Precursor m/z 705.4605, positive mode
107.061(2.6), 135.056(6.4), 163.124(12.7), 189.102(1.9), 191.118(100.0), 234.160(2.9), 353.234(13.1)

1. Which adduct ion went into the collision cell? [2M+H]+
2. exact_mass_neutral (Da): 352.2263
3. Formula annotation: C21H28N4O
4. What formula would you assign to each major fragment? 353.234 C21H29N4O+, 191.118 C11H15N2O+, 163.124 C10H15N2+, 135.056 C7H7N2O+
5. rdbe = 10
6. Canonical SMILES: C1CC1c1c(C(=O)N2CCN(C)c3ccccc3C2)cnn1CC(C)C
7. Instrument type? Bruker timsTOF Pro 2
8. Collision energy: 60 eV
9. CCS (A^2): 266.2
